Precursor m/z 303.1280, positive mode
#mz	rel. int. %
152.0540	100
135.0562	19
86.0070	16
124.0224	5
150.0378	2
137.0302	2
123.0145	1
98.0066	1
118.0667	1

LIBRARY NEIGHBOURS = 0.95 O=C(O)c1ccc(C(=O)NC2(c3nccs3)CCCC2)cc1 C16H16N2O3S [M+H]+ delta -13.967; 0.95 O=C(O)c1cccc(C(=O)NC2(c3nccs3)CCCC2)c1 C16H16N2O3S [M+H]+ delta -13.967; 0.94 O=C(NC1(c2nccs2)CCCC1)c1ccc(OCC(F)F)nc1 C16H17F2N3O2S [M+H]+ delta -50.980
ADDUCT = [M+H]+
FORMULA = C15H18N4OS
FRAGMENTS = 152.0540 C8H10NS+, 135.0562 C7H7N2O+, 124.0224 C6H6NS+, 86.0070 C3H4NS+
SMILES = O=C(NC1(c2nccs2)CCCC1)c1cc(C2CC2)[nH]n1
INSTRUMENT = Bruker timsTOF Pro 2
COLLISION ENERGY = 40 eV
CCS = 171.9
